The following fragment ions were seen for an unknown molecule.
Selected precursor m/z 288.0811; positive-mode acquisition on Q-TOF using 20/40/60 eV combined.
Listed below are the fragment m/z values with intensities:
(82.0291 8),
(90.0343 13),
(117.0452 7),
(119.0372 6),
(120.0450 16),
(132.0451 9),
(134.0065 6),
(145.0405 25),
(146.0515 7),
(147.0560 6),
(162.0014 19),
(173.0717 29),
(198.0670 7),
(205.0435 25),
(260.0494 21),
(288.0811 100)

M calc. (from [M+H]+): 288.0811 - 1.0073 = 287.0738 Da
Filtering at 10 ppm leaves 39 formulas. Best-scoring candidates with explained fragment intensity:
C11H14FN3O3S -0.6 ppm, 86%
C6H15ClFN7OS +2.4 ppm, 94%
C14H13N3O2S +3.4 ppm, 100%
C9H14ClN7S +6.4 ppm, 63%
C11H11F2N3O4 +7.2 ppm, 69%
Formula C14H13N3O2S matches the most product ion signal (+3.4 ppm, 10 rings plus double bonds).
Assigned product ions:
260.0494 C12H10N3O2S+, loss of ethylene (C2H4)
205.0435 C10H9N2OS+, loss of C4H5NO
173.0717 C10H9N2O+, loss of C4H5NOS
162.0014 C8H4NOS+, loss of C6H10N2O
147.0560 C8H7N2O+, loss of C6H7NOS
145.0405 C8H5N2O+, loss of C6H9NOS
117.0452 C7H5N2+, loss of C7H9NO2S
82.0291 C4H4NO+, loss of C10H10N2OS
Each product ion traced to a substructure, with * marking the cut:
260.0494 *n1c(SCc2ccon2)nc2ccccc2c1=O
205.0435 *Sc1nc2ccccc2c(=O)n1CC
173.0717 *c1nc2ccccc2c(=O)n1CC
147.0560 *c1nc2ccccc2c(=O)n1*
This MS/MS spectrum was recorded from CCn1c(SCc2ccon2)nc2ccccc2c1=O, which has the formula C14H13N3O2S.
